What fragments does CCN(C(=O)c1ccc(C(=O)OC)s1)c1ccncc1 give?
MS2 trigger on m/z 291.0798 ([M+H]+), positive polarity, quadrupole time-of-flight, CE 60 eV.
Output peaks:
82.9826 / 6
85.0118 / 3
97.0110 / 3
97.9825 / 19
108.9985 / 25
110.0065 / 23
110.9902 / 6
122.0063 / 7
124.9935 / 19
135.9860 / 7
139.0094 / 4
140.0169 / 13
141.0010 / 4
153.9967 / 2
168.0122 / 100
168.9960 / 8
Collision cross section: 168.9
